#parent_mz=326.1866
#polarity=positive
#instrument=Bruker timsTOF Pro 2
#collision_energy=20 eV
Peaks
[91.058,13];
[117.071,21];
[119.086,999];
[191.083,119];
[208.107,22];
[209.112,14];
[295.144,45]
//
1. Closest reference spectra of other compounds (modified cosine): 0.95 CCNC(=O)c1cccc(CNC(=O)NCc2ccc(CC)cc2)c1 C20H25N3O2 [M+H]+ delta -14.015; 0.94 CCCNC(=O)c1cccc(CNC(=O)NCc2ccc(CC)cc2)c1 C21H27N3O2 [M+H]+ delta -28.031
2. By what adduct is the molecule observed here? [M+H]+
3. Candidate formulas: C19H23N3O2 (+0.9 ppm), C18H28ClNO2 (-4.7 ppm), C14H23F4N3O (+4.9 ppm), C12H28N3O5P (+8.2 ppm); 28 CHNOPSFCl formulas within 10 ppm
4. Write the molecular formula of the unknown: C19H23N3O2
5. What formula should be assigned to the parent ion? C19H24N3O2+
6. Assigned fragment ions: 295.144 C18H19N2O2+, 191.083 C10H11N2O2+, 119.086 C9H11+
7. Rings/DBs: 10
8. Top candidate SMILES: CCc1ccc(CNC(=O)NCc2cccc(C(=O)NC)c2)cc1
